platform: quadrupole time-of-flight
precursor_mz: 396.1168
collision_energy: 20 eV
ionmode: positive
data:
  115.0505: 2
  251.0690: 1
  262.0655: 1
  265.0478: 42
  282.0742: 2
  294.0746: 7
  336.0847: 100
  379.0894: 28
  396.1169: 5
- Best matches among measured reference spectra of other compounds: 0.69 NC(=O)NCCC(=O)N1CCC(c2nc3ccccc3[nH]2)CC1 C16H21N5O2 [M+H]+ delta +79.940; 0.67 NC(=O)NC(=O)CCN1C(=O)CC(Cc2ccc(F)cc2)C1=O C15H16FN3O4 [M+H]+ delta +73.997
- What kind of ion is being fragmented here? [M+H]+
- MONOISOTOPIC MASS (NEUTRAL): 395.1093
- Give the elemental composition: C18H16F3N3O4
- RDBE: 11
- Annotation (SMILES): NC(=O)NC(=O)CCNC(=O)c1cccc(Oc2cccc(C(F)(F)F)c2)c1
